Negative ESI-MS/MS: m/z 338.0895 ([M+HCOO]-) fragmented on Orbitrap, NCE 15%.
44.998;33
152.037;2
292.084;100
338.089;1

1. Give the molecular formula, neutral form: C12H12FN5O3
2. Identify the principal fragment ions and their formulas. 292.084 C12H11FN5O3-
3. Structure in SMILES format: C#CC1(CO)OC(n2cnc3c(N)nc(F)nc32)CC1O
4. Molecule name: Islatravir
